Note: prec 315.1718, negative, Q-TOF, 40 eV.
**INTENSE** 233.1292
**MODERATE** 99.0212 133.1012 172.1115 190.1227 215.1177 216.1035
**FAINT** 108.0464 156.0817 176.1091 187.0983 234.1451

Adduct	[M-H]-
Formula	C18H24N2O3
Precursor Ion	C18H23N2O3-
Fragments	233.1292 C13H17N2O2-, 216.1035 C13H14NO2-, 190.1227 C12H16NO-, 133.1012 C10H13-, 99.0212 C3H3N2O2-
Smiles	C#CCC(CO)NC(=O)CNC(=O)c1ccc(C(C)(C)C)cc1
